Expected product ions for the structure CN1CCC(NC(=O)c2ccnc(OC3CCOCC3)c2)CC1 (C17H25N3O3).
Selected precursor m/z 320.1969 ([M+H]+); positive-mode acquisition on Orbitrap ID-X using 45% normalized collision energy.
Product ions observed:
large: 98.0962 [C6H12N+]
medium: 320.1968 [C17H26N3O3+], 236.1393 [C12H18N3O2+], 70.0649 [C4H8N+], 205.0970 [C11H13N2O2+], 55.0541 [C4H7+]
small: 289.1545 [C16H21N2O3+], 96.0805 [C6H10N+], 122.0233 [C6H4NO2+], 44.0495 [C2H6N+], 177.0654 [C9H9N2O2+], 206.0812 [C11H12NO3+]
